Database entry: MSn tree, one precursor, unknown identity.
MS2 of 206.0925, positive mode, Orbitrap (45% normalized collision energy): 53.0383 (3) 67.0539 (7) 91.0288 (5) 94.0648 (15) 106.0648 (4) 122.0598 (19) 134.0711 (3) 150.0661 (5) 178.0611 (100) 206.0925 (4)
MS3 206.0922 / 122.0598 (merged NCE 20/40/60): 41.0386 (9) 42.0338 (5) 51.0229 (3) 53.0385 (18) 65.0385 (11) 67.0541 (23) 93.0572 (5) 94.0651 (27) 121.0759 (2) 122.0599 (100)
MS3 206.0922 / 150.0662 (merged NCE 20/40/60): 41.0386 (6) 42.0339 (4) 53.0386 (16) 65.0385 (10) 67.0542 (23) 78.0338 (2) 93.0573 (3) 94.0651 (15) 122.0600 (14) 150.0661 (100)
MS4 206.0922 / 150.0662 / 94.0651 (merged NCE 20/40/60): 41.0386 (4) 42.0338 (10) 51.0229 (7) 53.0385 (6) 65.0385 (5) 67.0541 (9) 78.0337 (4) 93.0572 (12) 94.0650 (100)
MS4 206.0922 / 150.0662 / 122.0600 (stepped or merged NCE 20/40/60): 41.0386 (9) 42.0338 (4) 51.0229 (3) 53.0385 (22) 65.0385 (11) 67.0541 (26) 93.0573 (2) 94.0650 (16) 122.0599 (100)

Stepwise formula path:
C10H12N3O2+, minus C3H4O gives C7H8N3O+, minus CN2O gives C6H8N+
C10H12N3O2+, minus C3H4O gives C7H8N3O+, minus N2 gives C7H8NO+
Question: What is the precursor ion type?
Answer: [M+H]+
Question: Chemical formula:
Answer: C10H11N3O2
Question: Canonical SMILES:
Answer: Cc1cc(C(=O)O)c2cnn(CC)c2n1
Question: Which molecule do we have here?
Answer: 1-ethyl-6-methyl-1H-pyrazolo[3,4-b]pyridine-4-carboxylic acid
